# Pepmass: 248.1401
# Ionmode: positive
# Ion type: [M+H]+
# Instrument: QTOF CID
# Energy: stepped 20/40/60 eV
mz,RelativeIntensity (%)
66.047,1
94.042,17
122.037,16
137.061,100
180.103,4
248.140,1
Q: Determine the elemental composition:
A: C13H17N3O2
Q: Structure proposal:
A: c1cc(OC)c(O)cc1CNCCn1ccnc1
